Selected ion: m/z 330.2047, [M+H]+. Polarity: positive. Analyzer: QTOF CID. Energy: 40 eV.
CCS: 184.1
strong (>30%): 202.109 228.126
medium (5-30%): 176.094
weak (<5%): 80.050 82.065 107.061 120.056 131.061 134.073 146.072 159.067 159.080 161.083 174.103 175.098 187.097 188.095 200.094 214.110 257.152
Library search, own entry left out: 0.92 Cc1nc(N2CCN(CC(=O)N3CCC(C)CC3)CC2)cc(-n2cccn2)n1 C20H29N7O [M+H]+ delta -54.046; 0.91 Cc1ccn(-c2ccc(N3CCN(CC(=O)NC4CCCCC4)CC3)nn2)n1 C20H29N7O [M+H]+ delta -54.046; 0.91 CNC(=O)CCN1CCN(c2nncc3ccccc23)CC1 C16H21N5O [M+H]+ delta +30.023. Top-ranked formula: C16H23N7O. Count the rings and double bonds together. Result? 9. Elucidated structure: CCNC(=O)CN1CCN(c2ccc(-n3ccc(C)n3)nn2)CC1. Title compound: N-ethyl-2-{4-[6-(3-methyl-1H-pyrazol-1-yl)pyridazin-3-yl]piperazin-1-yl}acetamide.
